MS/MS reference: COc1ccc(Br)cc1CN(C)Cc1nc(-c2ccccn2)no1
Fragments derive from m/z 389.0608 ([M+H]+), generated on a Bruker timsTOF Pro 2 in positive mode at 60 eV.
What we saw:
**+++ (> 30 %)** 168.9653
**++ (5–30 %)** 89.0393,90.0471,92.0625,198.9758
**+ (≤ 5 %)** 120.0577,170.9813,196.9716
